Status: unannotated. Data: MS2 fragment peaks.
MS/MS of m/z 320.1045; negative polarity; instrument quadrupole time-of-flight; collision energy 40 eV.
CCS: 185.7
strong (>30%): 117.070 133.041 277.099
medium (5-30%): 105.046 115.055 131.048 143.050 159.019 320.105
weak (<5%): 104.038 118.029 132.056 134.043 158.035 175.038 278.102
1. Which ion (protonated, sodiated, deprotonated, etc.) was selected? [M-H]-
2. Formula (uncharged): C18H15N3O3
3. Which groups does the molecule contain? amide; benzene ring
4. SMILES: O=C(Nc1ccc(-c2noc(=O)[nH]2)cc1)C1CC1c1ccccc1
